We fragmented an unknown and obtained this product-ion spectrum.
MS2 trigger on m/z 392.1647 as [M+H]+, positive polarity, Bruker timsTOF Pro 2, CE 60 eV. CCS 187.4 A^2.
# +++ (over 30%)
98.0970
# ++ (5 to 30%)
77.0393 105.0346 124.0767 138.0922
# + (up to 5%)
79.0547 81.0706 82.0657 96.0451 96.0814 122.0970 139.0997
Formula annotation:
C19H25N3O4S
2D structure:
CCCS(=O)(=O)CC(=O)N1CCCCCC1c1noc(-c2ccccc2)n1
